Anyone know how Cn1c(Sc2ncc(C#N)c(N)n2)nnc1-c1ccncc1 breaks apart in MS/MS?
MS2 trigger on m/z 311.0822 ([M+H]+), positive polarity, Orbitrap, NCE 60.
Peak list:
(252.0995 100%)
(238.0839 14%)
(225.0886 28%)
(223.0727 8%)
(196.0618 35%)
(193.0543 12%) C8H9N4S+
(176.0933 8%)
(159.0666 13%) C8H7N4+
(134.0713 8%)
(133.0508 8%)
(120.0556 90%)
(119.0603 11%)
(119.0352 8%) C5H3N4+
(107.0352 13%)
(106.0399 11%) C5H4N3+
(105.0446 25%)
(92.0242 17%) C4H2N3+
(79.0416 6%) C5H5N+
(78.0337 15%) C5H4N+
(57.0447 16%)
